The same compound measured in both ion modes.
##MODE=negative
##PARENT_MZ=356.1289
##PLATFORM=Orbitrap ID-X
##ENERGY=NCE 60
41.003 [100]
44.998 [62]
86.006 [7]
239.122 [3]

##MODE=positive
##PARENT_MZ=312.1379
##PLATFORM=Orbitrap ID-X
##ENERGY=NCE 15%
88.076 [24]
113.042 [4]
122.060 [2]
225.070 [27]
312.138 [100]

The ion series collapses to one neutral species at 311.1307 from 356.1289 as [M+HCOO]-, 311.1306 from 312.1379 as [M+H]+.
{"formula": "C14H21N3O3S", "fragments": "from the [M+H]+ precursor, 225.070 C10H13N2O2S+; 113.042 C6H9S+; 88.076 C4H10NO+", "smiles": "O=C(NCC1(N2CCOCC2)CCSCC1)c1ccno1"}
